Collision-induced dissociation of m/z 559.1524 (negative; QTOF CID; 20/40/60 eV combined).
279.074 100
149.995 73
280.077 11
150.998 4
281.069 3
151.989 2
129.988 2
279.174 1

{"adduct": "[2M-H]-", "formula": "C9H14F2N4O2S", "precursor_ion": "C18H27F4N8O4S2-", "groups": "alcohol; urea", "smiles": "CC(C)C(O)CNC(=O)Nc1nnc(C(F)F)s1", "name": "1-[5-(difluoromethyl)-1,3,4-thiadiazol-2-yl]-3-(2-hydroxy-3-methylbutyl)urea"}
